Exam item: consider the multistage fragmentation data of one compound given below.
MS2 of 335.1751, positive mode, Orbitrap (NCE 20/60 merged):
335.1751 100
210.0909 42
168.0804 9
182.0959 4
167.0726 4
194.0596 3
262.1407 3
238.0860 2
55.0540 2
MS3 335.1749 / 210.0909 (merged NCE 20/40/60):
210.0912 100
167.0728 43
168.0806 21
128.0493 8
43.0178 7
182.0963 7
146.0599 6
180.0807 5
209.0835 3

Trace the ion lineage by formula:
C21H23N2O2+, minus C7H11NO gives C14H12NO+
Precursor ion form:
[M+H]+
Top-ranked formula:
C21H22N2O2
Tentative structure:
n1c(-c2ccc(C)o2)cc(C(=O)N2CCCCCC2)c2ccccc12
